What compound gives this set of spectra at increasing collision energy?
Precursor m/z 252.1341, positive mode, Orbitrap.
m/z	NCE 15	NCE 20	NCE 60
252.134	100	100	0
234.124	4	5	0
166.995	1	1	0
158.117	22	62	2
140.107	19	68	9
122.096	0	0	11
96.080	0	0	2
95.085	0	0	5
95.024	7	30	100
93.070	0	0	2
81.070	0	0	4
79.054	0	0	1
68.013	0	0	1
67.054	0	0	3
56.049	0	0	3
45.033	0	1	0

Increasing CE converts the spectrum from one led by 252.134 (C12H18N3O3+) to one led by 95.024 (C4H3N2O+).
Which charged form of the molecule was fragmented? [M+H]+. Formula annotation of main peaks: 158.117 C8H16NO2+, 140.107 C8H14NO+, 122.096 C8H12N+, 95.024 C4H3N2O+. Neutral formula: C12H17N3O3. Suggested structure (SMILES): O=C(O)CCC1CCN(C(=O)c2cn[nH]c2)CC1.
